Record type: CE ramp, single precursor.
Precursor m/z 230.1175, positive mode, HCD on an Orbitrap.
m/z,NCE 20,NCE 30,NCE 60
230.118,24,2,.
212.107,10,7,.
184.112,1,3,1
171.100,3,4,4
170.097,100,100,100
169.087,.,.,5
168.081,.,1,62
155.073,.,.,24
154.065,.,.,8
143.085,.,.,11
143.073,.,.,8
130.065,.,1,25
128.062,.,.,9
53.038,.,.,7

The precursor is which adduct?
[M+H]+
Fragmentation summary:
170.097 C12H12N+, 168.081 C12H10N+, 155.073 C11H9N+, 143.085 C11H11+, 130.065 C9H8N+
Neutral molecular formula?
C14H15NO2
Give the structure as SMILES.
O=C(O)CC1CCCc2c1[nH]c1ccccc21
